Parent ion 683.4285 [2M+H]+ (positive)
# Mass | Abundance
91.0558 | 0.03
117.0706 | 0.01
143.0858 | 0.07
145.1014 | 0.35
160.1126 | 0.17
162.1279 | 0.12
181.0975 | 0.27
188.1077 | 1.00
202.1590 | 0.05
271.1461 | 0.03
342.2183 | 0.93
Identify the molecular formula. C20H27N3O2. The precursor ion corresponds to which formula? C40H55N6O4+. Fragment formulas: 342.2183 C20H28N3O2+; 271.1461 C16H19N2O2+; 188.1077 C12H14NO+; 181.0975 C9H13N2O2+; 162.1279 C11H16N+; 160.1126 C11H14N+; 145.1014 C11H13+; 143.0858 C11H11+. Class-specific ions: 91.0558 = benzyl/tropylium. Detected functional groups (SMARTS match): lactam; urea; benzene ring; pyrrolidine. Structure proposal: C1CC(Cc2ccccc2)CN1C(=O)NCC1CC(=O)N(C2CC2)C1. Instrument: Bruker timsTOF Pro 2. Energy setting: 40 eV. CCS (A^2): 253.7.
